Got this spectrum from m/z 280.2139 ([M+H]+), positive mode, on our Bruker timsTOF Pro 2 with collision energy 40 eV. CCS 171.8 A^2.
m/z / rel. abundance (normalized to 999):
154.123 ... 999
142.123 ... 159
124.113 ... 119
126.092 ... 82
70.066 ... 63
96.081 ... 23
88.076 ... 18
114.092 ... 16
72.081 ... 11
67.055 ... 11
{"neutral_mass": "279.2059", "precursor_ion": "C14H26N5O+", "formula": "C14H25N5O", "groups": "tertiary amine, morpholine", "smiles": "CC1CN(Cc2nnnn2C(C)(C)C)CC2(CCC2)O1"}
